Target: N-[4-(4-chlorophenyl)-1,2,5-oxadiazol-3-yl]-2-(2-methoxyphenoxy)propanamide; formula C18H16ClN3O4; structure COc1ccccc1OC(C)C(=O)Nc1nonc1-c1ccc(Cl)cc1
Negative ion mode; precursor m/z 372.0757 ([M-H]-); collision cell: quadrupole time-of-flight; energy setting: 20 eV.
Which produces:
- ABUNDANT, above 30% of base peak: 372.0772 [C18H15ClN3O4-], 111.0200, 123.0455 [C7H7O2-]
- LESS ABUNDANT, 5-30%: 235.0725, 108.0217, 219.0782
